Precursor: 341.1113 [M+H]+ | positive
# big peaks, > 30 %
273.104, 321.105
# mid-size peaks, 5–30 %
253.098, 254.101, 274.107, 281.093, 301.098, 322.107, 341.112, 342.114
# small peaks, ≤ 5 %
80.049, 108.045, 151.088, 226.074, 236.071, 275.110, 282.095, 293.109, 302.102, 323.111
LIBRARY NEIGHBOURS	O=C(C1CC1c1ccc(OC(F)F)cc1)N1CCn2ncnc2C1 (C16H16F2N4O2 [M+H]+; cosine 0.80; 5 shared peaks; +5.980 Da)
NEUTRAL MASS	340.1035
FORMULA	C16H15F3N2O3
GROUPS	amide, benzene ring, pyridine, trifluoromethyl
SMILES	CC(Oc1ccccc1C(F)(F)F)C(=O)NCc1ccnc(O)c1
INSTRUMENT	Bruker timsTOF Pro 2
COLLISION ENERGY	20 eV
CCS	172.7
